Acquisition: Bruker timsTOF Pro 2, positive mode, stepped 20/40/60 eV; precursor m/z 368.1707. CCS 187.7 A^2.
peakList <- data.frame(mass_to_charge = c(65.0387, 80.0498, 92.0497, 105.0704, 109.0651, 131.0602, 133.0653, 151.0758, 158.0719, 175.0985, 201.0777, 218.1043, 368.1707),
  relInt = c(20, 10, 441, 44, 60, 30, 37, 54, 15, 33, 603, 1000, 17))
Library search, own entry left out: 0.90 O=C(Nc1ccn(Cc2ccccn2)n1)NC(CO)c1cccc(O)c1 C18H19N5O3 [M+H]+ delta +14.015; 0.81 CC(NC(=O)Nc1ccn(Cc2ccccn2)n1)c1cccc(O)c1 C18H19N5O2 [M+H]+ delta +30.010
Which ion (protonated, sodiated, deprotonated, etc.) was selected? [M+H]+
How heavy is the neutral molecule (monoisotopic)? 367.1644
Formulas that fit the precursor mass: C19H21N5O3 (-2.8 ppm), C16H24F3NO5 (+7.5 ppm), C11H26ClN9OS (-9.6 ppm); 57 CHNOPSFCl formulas within 10 ppm
So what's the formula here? C19H21N5O3
Which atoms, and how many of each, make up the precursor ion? C19H22N5O3+
Propose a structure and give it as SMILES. CC(CO)(NC(=O)Nc1ccn(Cc2ccccn2)n1)c1cccc(O)c1
Best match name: 1-[1-hydroxy-2-(3-hydroxyphenyl)propan-2-yl]-3-{1-[(pyridin-2-yl)methyl]-1H-pyrazol-3-yl}urea
